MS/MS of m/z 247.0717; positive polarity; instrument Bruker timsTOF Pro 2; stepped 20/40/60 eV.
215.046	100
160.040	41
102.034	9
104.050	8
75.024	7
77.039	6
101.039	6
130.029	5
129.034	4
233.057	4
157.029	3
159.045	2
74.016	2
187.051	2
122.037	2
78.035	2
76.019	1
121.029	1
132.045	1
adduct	[M+H]+
formula	C12H10N2O4
smiles	COC(=O)c1cc(-c2ccc3c(c2)OCO3)[nH]n1
